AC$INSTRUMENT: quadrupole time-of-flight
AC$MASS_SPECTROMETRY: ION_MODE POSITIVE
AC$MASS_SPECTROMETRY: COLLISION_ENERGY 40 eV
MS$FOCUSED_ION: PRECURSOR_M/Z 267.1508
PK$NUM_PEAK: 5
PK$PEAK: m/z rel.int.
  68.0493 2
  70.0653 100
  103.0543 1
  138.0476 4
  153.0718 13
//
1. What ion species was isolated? [M+H]+
2. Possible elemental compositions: C14H19FN2O2 (+1.8 ppm), C12H24FO3P (-4.5 ppm), C9H20ClFN6 (+5.0 ppm); 12 CHNOPSFCl formulas within 10 ppm
3. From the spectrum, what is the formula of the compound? C14H19FN2O2
4. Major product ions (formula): 153.0718 C9H10FO+, 138.0476 C8H7FO+, 70.0653 C4H8N+
5. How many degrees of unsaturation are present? 6
6. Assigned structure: COc1cc(CCNC(=O)C2CCCN2)ccc1F
